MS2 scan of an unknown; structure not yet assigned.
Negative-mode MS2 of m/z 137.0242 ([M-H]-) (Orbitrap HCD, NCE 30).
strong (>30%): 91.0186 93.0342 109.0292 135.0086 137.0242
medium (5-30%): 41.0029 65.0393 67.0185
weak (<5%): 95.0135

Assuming [M-H]-, subtracting the adduct gives 137.0242 + 1.0073 = 138.0315 Da for the neutral.
The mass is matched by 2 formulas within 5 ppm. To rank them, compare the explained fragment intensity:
C7H6O3 -1.6 ppm, 100%
C5H8F2S 0.0 ppm, 36%
Since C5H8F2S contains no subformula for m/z 91.0186, and C7H6O3 yields C6H3O-, the latter is preferred.
Most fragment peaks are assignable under C7H6O3, so it is kept (-1.6 ppm, RDBE 5).
Explaining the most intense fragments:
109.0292 C6H5O2-, loss of carbon monoxide (CO)
93.0342 C6H5O-, loss of CO2
91.0186 C6H3O-, loss of CH2O2
65.0393 C5H5-, loss of C2O3
Portions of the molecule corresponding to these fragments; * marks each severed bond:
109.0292 *c1ccc(O)cc1O
Natural-product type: Shikimates and Phenylpropanoids > Phenolic acids (C6-C1) > Simple phenolic acids
The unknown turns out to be 2,4-DIHYDROXYBENZALDEHYDE; its formula is C7H6O3 and its SMILES is O=Cc1ccc(O)cc1O.
Positional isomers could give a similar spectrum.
